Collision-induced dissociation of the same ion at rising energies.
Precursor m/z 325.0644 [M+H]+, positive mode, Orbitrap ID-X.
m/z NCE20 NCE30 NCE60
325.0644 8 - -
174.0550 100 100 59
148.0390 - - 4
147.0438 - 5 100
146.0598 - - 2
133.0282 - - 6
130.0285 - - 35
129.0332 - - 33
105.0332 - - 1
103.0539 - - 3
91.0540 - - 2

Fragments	174.0550 C10H8NO2+, 130.0285 C8H4NO+, 129.0332 C9H5O+
Formula	C17H12N2O3S
Smiles	c1cccc2oc(SCCN3C(=O)c4ccccc4C3=O)nc12
